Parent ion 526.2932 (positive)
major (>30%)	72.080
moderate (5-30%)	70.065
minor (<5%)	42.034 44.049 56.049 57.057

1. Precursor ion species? [M+H]+
2. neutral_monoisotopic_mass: 525.2852
3. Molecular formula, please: C30H35N7O2
4. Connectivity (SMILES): C=CC(=O)Nc1cc(Nc2nccc(-c3cn(C4CC4)c4ccccc34)n2)c(OC)cc1N(C)CCN(C)C
5. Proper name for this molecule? Almonertinib
6. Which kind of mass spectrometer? Orbitrap ID-X
7. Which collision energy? 60% (normalized)
